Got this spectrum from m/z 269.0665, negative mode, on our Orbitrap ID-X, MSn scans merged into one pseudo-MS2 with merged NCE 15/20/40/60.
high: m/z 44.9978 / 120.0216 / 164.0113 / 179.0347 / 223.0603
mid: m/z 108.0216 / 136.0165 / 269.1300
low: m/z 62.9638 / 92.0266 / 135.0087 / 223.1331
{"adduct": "[M+HCOO]-", "candidate_formulas": "C9H14F2O2S (+0.2 ppm), C11H12O5 (-0.8 ppm), C7H8F4N4 (-0.9 ppm), C6H13ClN4O3 (+3.0 ppm), C12H16S2 (-4.7 ppm)", "formula": "C11H12O5", "rdbe": "6", "class": "Benzopyrans / 2-benzopyrans", "groups": "lactone; phenol; alcohol; methoxy; benzene ring", "smiles": "c1c(OC)cc2c(c1O)C(=O)OC(C)C2O"}
